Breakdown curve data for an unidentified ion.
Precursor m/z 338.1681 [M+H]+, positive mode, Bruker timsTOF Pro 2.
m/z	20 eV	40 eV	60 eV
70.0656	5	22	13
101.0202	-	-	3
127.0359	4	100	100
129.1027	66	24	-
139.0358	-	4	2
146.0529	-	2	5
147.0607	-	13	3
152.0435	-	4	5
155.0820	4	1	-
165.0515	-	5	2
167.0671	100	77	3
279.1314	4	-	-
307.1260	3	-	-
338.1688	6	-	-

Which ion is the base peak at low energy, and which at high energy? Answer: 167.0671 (C10H9F2+) and 127.0359 (C7H5F2+), respectively.
Fragments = 167.0671 C10H9F2+; 147.0607 C10H8F+; 129.1027 C6H13N2O+; 127.0359 C7H5F2+; 70.0656 C4H8N+
Formula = C17H21F2N3O2
Smiles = CNC(=O)C1CCCN1C(=O)NC(c1cc(F)ccc1F)C1CC1
Name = N1-[cyclopropyl(2,5-difluorophenyl)methyl]-N2-methylpyrrolidine-1,2-dicarboxamide
